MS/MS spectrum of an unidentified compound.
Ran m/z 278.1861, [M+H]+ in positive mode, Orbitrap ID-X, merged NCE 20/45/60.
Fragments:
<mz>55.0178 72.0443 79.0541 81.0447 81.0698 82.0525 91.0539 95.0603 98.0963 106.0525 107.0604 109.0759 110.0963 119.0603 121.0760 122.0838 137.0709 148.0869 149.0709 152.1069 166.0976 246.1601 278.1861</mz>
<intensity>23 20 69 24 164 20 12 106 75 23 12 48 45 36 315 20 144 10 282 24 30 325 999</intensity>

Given [M+H]+, one obtains M = 278.1861 - 1.0073 = 277.1788 Da.
Mass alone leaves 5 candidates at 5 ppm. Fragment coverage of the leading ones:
C15H23N3O2 -0.7 ppm, 100%
C8H23N9S -3.2 ppm, 31%
C8H20FN9O +4.8 ppm, 36%
C12H24FN3O3 -4.9 ppm, 19%
Unlike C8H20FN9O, C15H23N3O2 can explain m/z 246.1601, namely as C14H20N3O+.
Final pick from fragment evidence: C15H23N3O2, at -0.7 ppm, RDBE 6.
Interpretation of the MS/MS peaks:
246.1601 C14H20N3O+, loss of methanol (CH4O)
149.0709 C8H9N2O+, loss of C7H15NO
137.0709 C7H9N2O+, loss of C8H15NO
121.0760 C7H9N2+, loss of C8H15NO2
109.0759 C6H9N2+, loss of C9H15NO2
98.0963 C6H12N+, loss of C9H12N2O2
95.0603 C5H7N2+, loss of C10H17NO2
81.0698 C6H9+, loss of C9H15N3O2
79.0541 C6H7+, loss of C9H17N3O2
Explained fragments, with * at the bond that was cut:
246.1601 *C1(CNC(=O)C2CCc3nccn3C2)CCCC1
149.0709 *C(=O)C1CCc2nccn2C1
121.0760 *C1CCc2nccn2C1
109.0759 *CCc1nccn1C*
The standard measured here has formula C15H23N3O2 and structure COC1(CNC(=O)C2CCc3nccn3C2)CCCC1.
Isomeric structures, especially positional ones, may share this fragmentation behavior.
